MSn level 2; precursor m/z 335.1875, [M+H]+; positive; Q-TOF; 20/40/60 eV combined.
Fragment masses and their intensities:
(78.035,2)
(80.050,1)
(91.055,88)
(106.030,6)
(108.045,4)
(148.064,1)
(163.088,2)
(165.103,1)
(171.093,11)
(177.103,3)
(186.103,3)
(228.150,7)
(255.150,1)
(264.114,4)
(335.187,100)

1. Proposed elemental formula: C20H22N4O
2. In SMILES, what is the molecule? CC(C)N(Cc1cnn(Cc2ccccc2)c1)C(=O)c1cccnc1
